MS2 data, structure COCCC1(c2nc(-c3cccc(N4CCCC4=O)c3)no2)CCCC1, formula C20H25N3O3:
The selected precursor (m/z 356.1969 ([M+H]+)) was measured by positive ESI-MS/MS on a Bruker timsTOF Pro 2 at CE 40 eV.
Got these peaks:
93.0704 6 C7H9+
95.0862 100 C7H11+
160.0765 22 C10H10NO+
187.0877 23 C11H11N2O+
202.0986 21 C11H12N3O+
214.0985 65 C12H12N3O+
267.1493 11 C17H19N2O+
296.1767 58 C18H22N3O+
